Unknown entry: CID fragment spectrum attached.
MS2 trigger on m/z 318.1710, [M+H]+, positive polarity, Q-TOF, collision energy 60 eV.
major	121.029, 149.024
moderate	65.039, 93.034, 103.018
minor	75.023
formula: C18H23NO4
smiles: O=C(O)c1cccc(C(=O)N2CCC(OC3CCCC3)CC2)c1
